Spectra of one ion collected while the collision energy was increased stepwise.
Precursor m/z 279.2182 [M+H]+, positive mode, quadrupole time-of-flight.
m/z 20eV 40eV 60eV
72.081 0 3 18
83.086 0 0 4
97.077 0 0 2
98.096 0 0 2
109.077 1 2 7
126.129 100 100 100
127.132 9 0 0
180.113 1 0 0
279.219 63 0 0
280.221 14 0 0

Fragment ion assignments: 126.129 C8H16N+; 72.081 C4H10N+
Formula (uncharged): C15H26N4O
Enter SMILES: CC(C(=O)NCCc1nccn1C)N1CCCCCC1
